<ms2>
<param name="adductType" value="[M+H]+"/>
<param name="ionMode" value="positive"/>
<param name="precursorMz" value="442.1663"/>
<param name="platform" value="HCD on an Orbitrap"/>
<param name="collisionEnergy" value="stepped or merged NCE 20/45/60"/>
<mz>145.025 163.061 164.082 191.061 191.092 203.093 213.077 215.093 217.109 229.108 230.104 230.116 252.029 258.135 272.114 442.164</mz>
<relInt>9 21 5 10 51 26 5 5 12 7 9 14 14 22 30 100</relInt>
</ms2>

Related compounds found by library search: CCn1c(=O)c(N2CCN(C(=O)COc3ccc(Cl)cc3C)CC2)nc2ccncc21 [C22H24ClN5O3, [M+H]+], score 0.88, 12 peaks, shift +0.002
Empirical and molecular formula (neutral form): C25H20FN5O2
Anyone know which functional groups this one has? amide, benzene ring, pyrazole, pyrimidine, aryl fluoride
Structure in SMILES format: c1ccc2ccccc2c1C(=O)NCCn1ncc2c(=O)n(Cc3ccc(F)cc3)cnc21
